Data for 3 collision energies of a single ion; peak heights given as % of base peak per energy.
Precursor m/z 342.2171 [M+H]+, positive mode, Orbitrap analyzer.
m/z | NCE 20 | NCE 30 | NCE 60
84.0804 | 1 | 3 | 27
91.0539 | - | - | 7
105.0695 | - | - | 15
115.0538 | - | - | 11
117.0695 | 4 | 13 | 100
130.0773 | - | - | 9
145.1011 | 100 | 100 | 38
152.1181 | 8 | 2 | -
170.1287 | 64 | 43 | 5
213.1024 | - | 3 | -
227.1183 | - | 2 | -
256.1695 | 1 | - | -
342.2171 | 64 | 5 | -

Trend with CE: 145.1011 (C11H13+) dominant early, 117.0695 (C9H9+) dominant late.
Question: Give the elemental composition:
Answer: C20H27N3O2
Question: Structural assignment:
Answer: Cc1ccccc1C1(C(=O)N2CCCC(N3CCNC3=O)C2)CCC1
